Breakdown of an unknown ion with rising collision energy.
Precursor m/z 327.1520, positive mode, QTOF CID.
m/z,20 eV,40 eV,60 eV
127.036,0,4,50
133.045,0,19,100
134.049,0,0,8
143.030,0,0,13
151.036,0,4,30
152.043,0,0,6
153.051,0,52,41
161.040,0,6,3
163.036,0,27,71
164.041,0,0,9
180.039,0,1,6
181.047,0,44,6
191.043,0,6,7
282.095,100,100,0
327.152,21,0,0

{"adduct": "[M+H]+", "fragments": "282.095 C14H14F2NO3+; 181.047 C10H7F2O+; 163.036 C10H5F2+; 153.051 C9H7F2+; 151.036 C9H5F2+; 127.036 C7H5F2+", "formula": "C16H20F2N2O3", "smiles": "CN(C)CCN(CC(=O)O)C(=O)C1CC1c1cccc(F)c1F"}
